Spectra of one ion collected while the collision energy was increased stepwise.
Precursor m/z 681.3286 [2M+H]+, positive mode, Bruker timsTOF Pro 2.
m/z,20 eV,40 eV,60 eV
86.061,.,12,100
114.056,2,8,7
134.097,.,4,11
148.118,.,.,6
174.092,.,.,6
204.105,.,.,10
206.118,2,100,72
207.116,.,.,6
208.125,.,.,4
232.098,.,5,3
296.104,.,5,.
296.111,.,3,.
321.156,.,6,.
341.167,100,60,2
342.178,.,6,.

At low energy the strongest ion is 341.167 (C17H23F2N2O3+), but at high energy 86.061 (C4H8NO+) outgrows it.
Exercise: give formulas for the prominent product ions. 341.167 C17H23F2N2O3+; 134.097 C9H12N+; 86.061 C4H8NO+. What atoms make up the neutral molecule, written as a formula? C17H22F2N2O3. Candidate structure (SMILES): N1(CC)C(=O)COC(C(=O)NCCC(C)(F)F)C1c1ccccc1. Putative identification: (2S,3R)-N-(3,3-difluorobutyl)-4-ethyl-5-oxo-3-phenylmorpholine-2-carboxamide.
